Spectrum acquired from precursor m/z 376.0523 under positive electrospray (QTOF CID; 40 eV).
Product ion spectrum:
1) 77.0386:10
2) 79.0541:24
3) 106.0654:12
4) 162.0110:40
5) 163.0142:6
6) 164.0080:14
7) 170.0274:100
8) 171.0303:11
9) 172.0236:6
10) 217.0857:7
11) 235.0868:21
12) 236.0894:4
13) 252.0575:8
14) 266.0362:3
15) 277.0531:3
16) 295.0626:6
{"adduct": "[M+H]+", "formula": "C17H14ClN3O3S", "smiles": "NS(=O)(=O)c1cccc(CNC(=O)c2cc(Cl)c3ccccc3n2)c1", "name": "4-chloro-N-[(3-sulfamoylphenyl)methyl]quinoline-2-carboxamide"}
